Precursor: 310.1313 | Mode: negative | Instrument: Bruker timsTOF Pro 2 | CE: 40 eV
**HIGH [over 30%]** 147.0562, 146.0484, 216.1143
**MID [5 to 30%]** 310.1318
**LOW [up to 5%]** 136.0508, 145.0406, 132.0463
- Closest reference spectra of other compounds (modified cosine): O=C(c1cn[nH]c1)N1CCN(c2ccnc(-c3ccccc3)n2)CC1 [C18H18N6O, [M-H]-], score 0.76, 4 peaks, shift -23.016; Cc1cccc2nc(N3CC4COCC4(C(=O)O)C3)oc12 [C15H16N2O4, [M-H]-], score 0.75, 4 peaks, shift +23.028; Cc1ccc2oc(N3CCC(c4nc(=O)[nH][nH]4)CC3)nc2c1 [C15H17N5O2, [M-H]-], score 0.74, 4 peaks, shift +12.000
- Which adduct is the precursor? [M-H]-
- Monoisotopic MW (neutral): 311.1382
- Assigned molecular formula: C16H17N5O2
- Peak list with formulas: 216.1143 C12H14N3O-, 147.0562 C8H7N2O-
- Calc. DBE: 11
- What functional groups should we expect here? amide, benzene ring, piperazine, pyrazole
- Give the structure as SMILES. c1[nH]ncc1C(=O)N1CCN(c2nc3cc(C)ccc3o2)CC1
